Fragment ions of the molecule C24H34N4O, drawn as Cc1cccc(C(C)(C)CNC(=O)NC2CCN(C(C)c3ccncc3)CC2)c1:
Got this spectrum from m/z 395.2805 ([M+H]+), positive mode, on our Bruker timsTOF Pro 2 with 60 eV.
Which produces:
189.1396[27] <C12H17N2+>; 106.0658[999] <C7H8N+>; 105.0705[116]; 84.0814[101] <C5H10N+>; 80.0503[52] <C5H6N+>; 79.0549[31] <C6H7+>; 78.0347[41] <C5H4N+>; 77.0395[53] <C6H5+>
Ion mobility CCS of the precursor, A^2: 199.7
